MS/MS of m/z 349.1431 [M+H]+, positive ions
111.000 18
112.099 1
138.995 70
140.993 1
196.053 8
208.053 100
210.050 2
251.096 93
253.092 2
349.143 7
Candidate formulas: C22H20O4 (-1.0 ppm), C17H21ClN4O2 (+1.5 ppm), C17H23F3O2S (-3.6 ppm), C11H23ClF2N4O4 (-5.1 ppm), C10H23F3N6S2 (-5.6 ppm); 82 CHNOPSFCl formulas within 10 ppm
Molecular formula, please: C17H21ClN4O2
Loss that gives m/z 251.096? C4H6N2O
How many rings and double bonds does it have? 9
Common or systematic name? 1-(4-chlorobenzoyl)-4-[(5-ethyl-1,3,4-oxadiazol-2-yl)methyl]-1,4-diazepane
In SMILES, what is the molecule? CCc1nnc(CN2CCCN(C(=O)c3ccc(Cl)cc3)CC2)o1
Instrument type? Bruker timsTOF Pro 2
Energy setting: 20/40/60 eV combined
Collision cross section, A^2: 183.5
